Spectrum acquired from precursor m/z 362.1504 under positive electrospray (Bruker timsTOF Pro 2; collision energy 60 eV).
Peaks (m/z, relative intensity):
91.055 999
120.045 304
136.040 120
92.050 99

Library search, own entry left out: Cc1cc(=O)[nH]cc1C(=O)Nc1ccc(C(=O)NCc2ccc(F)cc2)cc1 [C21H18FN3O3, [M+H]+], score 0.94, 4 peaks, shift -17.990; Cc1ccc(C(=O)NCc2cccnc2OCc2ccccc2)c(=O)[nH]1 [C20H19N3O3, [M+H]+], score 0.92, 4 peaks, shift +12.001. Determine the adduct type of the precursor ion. [M+H]+. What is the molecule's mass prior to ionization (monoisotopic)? 361.1426. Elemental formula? C21H19N3O3. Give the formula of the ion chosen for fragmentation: C21H20N3O3+. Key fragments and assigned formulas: 136.040 C7H6NO2+; 120.045 C7H6NO+; 91.055 C7H7+. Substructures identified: amide; benzene ring; pyridine. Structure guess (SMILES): c1(C(=O)NCc2ccccc2)ccc(NC(=O)c2c[nH]c(=O)cc2C)cc1. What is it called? N-[4-(benzylcarbamoyl)phenyl]-4-methyl-6-oxo-1,6-dihydropyridine-3-carboxamide.
